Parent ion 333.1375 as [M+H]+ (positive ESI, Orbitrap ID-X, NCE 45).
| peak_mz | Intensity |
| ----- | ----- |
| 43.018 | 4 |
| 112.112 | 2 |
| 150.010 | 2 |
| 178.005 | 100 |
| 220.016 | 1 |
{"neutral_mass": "332.1292", "formula": "C18H21ClN2O2", "fragments": "178.005 C9H5ClNO+", "smiles": "Cc1onc(-c2ccccc2Cl)c1C(=O)N1CC(C)CC(C)C1"}
